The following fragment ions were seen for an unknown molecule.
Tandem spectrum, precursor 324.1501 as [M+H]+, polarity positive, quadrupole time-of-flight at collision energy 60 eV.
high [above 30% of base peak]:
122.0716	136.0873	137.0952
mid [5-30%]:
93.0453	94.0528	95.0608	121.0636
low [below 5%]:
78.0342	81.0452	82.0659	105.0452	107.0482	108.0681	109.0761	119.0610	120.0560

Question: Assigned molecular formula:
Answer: C14H21N5O2S
Question: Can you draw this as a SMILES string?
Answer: CC(C)Cn1cnc(S(=O)(=O)Nc2ccc(N(C)C)cn2)c1
